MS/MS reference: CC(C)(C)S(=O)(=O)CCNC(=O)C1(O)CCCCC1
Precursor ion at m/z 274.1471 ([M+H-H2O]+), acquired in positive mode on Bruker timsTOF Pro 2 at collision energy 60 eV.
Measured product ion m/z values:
65.039,4[C5H5+] 77.039,23 79.055,82[C6H7+] 81.070,100[C6H9+] 109.066,5[C7H9O+]
CCS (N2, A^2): 163.2
